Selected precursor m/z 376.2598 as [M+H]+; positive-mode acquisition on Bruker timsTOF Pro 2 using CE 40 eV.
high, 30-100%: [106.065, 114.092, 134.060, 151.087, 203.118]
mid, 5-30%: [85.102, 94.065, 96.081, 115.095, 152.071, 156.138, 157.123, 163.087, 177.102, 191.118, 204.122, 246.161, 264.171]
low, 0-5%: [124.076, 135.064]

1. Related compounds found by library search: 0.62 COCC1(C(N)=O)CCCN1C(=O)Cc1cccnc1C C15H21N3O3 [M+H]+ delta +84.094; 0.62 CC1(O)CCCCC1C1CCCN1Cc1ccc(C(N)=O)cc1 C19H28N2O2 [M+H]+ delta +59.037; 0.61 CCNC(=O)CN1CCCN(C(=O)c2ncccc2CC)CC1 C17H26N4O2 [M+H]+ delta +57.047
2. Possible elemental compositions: C21H33N3O3 (+0.9 ppm), C16H34ClN7O (+3.2 ppm), C16H33F4N3O2 (+4.4 ppm), C19H30FN7 (-5.7 ppm), C18H34F5NO (-9.4 ppm); 21 CHNOPSFCl formulas within 10 ppm
3. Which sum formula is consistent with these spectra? C21H33N3O3
4. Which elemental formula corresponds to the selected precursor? C21H34N3O3+
5. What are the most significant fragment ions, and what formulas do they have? 134.060 C8H8NO+; 114.092 C6H12NO+; 106.065 C7H8N+
6. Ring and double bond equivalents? 7
7. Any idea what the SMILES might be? CCCC(CC)C(=O)N1CCOC(C)(CNC(=O)c2ccc(C)c(C)n2)C1
